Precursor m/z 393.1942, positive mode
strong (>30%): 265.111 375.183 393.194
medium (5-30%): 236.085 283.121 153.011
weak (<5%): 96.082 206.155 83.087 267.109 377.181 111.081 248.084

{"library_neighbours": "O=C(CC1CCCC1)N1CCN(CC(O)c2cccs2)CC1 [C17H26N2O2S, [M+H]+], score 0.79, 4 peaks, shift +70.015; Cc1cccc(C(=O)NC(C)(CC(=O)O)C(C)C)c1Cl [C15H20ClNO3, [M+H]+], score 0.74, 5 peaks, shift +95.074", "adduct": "[M+H]+", "neutral_mass": "392.1867", "formula": "C21H29ClN2O3", "rdbe": "8", "groups": "amide, alcohol, benzene ring, piperidine, aryl chloride", "smiles": "Cc1c(Cl)cccc1C(=O)NCC1(O)CCN(C(=O)C2CC(C)(C)C2)CC1", "name": "3-chloro-N-{[1-(3,3-dimethylcyclobutanecarbonyl)-4-hydroxypiperidin-4-yl]methyl}-2-methylbenzamide", "instrument": "Bruker timsTOF Pro 2", "collision_energy": "20 eV", "ccs": "205.3"}
